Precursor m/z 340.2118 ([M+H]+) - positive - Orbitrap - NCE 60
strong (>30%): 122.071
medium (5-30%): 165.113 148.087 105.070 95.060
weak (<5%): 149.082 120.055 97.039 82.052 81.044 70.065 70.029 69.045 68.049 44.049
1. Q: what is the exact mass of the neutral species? 339.2059
2. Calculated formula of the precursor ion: C19H26N5O+
3. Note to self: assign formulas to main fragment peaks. 165.113 C8H13N4+, 148.087 C8H10N3+, 122.071 C6H8N3+, 105.070 C8H9+, 97.039 C4H5N2O+, 95.060 C5H7N2+, 44.049 C2H6N+
4. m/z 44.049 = C2H6N+
5. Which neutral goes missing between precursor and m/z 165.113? C11H13NO
6. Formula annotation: C19H25N5O
7. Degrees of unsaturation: 10
8. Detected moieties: aniline nitrogen; urea; benzene ring; piperazine
9. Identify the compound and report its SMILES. Cc1ccccc1CC(C)NC(=O)N1CCN(c2cnccn2)CC1
